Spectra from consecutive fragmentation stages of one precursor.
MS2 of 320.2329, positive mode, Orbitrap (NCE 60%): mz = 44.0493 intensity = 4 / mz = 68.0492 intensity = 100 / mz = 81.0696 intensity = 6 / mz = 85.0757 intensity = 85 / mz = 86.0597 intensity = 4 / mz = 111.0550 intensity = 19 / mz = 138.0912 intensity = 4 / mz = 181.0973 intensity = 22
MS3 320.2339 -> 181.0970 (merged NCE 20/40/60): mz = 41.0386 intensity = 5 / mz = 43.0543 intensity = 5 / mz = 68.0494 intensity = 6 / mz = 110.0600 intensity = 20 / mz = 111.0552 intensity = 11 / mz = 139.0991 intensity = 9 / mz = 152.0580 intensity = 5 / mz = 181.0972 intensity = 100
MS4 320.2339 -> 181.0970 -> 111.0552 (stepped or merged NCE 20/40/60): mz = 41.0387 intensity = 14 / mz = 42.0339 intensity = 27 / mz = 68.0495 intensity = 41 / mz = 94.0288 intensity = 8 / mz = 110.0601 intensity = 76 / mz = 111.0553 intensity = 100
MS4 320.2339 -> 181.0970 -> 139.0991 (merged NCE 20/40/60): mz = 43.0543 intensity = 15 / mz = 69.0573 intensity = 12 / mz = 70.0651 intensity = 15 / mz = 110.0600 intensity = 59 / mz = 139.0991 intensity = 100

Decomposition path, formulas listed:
C18H30N3O2+ -(C9H17N)-> C9H13N2O2+ -(C4H6O)-> C5H7N2O+
C18H30N3O2+ -(C9H17N)-> C9H13N2O2+ -(CNO)-> C8H13NO+
1. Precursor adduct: [M+H]+
2. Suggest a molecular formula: C18H29N3O2
3. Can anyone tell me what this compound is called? 3-[(1R,2S)-2-cyclohexylcyclopropyl]-1-[(4-methyl-2-propyl-1,3-oxazol-5-yl)methyl]urea
4. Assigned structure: CCCc1nc(C)c(CNC(=O)NC2CC2C2CCCCC2)o1
